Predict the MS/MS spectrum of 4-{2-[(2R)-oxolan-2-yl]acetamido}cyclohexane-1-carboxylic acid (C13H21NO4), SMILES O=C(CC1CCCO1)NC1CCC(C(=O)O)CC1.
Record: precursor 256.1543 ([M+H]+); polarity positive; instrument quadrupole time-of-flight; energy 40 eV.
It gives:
67.053 : 67 / 71.049 : 487 / 79.054 : 132 / 81.070 : 999 / 83.085 : 78 / 92.049 : 28 / 95.048 : 29 / 109.064 : 141 / 118.065 : 28 / 126.092 : 958 / 127.075 : 32 / 144.101 : 134
CCS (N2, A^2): 158.8
